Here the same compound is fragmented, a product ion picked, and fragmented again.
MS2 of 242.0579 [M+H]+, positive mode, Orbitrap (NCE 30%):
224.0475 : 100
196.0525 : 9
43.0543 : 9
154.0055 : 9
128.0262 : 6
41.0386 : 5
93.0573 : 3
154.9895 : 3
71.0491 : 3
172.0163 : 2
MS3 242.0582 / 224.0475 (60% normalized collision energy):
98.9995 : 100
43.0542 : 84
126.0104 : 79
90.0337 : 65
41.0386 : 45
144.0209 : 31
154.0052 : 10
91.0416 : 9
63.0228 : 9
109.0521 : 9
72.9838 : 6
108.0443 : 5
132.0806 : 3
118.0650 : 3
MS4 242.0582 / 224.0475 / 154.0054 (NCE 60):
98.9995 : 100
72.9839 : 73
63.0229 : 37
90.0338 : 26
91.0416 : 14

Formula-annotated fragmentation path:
C11H13ClNO3+, minus H2O gives C11H11ClNO2+, minus C4H6O gives C7H5ClNO+
Question: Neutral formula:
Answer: C11H12ClNO3
Question: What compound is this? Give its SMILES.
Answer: CC(C)C(=O)Nc1ccc(Cl)c(C(=O)O)c1
